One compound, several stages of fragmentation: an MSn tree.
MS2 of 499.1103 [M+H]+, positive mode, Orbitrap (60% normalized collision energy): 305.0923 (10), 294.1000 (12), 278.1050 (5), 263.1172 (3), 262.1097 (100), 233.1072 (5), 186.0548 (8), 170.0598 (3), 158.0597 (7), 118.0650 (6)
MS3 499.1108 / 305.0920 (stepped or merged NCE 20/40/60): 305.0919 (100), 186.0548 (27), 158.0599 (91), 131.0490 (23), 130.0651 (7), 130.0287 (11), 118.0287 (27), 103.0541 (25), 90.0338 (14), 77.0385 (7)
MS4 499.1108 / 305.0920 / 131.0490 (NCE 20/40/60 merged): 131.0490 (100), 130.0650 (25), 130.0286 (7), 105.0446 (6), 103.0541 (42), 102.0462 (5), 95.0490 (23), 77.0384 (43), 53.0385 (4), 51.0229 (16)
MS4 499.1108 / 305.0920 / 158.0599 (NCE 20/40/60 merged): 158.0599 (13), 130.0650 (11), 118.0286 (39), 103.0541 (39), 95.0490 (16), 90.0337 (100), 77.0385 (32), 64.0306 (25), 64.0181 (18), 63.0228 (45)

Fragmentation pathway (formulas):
C23H23N4O5S2+, minus C5H10N2O2S2 gives C18H13N2O3+, minus C9H6N2O2 gives C9H7O+
C23H23N4O5S2+, minus C5H10N2O2S2 gives C18H13N2O3+, minus C8H5NO2 gives C10H8NO+
{"formula": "C23H22N4O5S2", "smiles": "CCOC(=O)C1(C)C=C(Nc2ccc(S(=O)(=O)Nc3nccs3)cc2)C(=O)N1c1ccccc1", "name": "ethyl 2-methyl-5-oxo-1-phenyl-4-[4-(1,3-thiazol-2-ylsulfamoyl)anilino]pyrrole-2-carboxylate"}
